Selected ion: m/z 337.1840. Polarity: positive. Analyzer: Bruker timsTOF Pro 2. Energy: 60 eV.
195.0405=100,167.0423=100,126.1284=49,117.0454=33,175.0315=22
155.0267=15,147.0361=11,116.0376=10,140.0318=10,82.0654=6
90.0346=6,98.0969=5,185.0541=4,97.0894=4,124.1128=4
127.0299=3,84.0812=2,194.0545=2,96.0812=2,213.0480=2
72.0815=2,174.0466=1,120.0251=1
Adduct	[M+H]+
Candidate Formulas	C17H22F2N4O (+1.7 ppm), C16H26F2O5 (+5.6 ppm), C10H25N8O3P (-5.9 ppm), C10H19F3N10 (+6.2 ppm), C12H25FN6O2S (+7.0 ppm); 31 CHNOPSFCl formulas within 10 ppm
Formula	C17H22F2N4O
Precursor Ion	C17H23F2N4O+
Diagnostic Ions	84.0812 = tetrahydropyridinium (piperidine type)
Smiles	C1CN(CC)CCC1CNC(=O)c1cccc2[nH]c(C(F)F)nc12
